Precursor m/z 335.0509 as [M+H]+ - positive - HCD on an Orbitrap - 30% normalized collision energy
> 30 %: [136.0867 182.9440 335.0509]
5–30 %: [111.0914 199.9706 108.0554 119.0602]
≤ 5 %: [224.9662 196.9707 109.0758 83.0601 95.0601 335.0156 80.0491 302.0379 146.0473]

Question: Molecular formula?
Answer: C14H15BrN4O
Question: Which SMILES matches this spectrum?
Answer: CCn1ncc(C=NNC(=O)c2cccc(Br)c2)c1C
